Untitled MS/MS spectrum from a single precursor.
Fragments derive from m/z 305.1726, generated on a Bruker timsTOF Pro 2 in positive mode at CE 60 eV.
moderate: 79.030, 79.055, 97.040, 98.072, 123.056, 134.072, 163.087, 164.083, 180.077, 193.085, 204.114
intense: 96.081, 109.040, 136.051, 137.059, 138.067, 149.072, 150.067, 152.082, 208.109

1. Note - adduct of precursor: [M+H]+
2. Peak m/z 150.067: C7H8N3O+
3. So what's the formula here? C14H20N6O2
4. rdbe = 8
5. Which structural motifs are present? alcohol; methoxy; aniline nitrogen; piperidine; pyrimidine
6. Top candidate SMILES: COc1cc(N2CCCC(O)(Cc3nncn3C)C2)ncn1
